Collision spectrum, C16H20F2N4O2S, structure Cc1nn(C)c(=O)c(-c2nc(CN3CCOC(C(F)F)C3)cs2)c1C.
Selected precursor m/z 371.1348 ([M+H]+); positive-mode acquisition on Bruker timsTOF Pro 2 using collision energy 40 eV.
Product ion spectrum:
pk 234.070 100 C11H12N3OS+
pk 164.082 51
pk 206.075 12
pk 203.028 5
pk 219.047 3
